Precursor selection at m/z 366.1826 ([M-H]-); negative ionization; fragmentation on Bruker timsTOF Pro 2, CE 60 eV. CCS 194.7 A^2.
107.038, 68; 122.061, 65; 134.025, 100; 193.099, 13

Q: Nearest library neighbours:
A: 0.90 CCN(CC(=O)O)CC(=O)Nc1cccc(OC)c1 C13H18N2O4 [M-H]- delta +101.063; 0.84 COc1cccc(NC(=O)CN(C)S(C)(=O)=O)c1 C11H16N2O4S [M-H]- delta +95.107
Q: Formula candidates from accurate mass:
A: C21H25N3O3 (+0.8 ppm), C18H29ClF3NO (+2.4 ppm), C18H32ClF2NS (-3.6 ppm), C14H22FN9O2 (+5.0 ppm), C21H28ClF2N (+5.6 ppm); 47 CHNOPSFCl formulas within 10 ppm
Q: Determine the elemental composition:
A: C21H25N3O3
Q: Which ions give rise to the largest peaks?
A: 134.025 C7H4NO2-, 122.061 C7H8NO-, 107.038 C6H5NO-
Q: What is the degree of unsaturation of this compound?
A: 11
Q: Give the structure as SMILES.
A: COc1cccc(NC(=O)CN(C)C(=O)CN2CCc3ccccc3C2)c1
